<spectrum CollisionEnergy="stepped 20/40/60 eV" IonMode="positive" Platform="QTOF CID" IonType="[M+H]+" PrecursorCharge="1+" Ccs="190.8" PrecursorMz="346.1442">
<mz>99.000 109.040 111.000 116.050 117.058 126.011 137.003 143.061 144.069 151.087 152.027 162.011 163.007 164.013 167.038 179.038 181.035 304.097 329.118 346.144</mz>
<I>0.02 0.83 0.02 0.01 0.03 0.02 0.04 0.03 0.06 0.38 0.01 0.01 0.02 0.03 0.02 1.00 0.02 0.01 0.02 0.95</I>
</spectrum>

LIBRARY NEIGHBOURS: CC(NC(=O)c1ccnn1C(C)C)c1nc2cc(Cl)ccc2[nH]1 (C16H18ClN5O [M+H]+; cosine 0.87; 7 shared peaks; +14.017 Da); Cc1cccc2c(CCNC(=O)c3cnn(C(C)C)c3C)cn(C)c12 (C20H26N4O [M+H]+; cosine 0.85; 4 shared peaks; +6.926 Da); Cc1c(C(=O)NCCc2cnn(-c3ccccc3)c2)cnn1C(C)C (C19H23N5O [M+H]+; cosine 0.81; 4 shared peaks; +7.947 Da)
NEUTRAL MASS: 345.1356
CANDIDATE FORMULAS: C11H22ClF2N5O3 (-2.9 ppm), C17H20ClN5O (+3.7 ppm), C20H16FN5 (-5.9 ppm), C9H21F2N7O3S (-7.4 ppm); 62 CHNOPSFCl formulas within 10 ppm
FORMULA: C17H20ClN5O
FRAGMENTS: 179.038 C9H8ClN2+, 151.087 C8H11N2O+, 109.040 C5H5N2O+
SMILES: c1cc(Cl)cc2nc(CNC(=O)c3cc(C)n(C(C)C)n3)n(C)c12
NAME: N-[(5-chloro-1-methyl-1H-1,3-benzodiazol-2-yl)methyl]-5-methyl-1-(propan-2-yl)-1H-pyrazole-3-carboxamide
